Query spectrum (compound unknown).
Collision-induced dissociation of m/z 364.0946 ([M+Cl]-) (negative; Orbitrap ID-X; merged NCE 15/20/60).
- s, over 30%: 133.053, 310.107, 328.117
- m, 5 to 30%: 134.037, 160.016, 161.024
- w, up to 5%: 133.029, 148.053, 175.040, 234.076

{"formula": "C18H19NO5", "class": "Hydroxycinnamic acids and derivatives", "smiles": "N(CC(O)c1ccc(O)cc1)C(=O)C=Cc1ccc(O)c(OC)c1", "name": "N-Feruloyloctopamine", "reported_from": "Solanum melongena, Caroxylon tetrandrum, Solanum tuberosum, Antidesma pentandrum and others"}
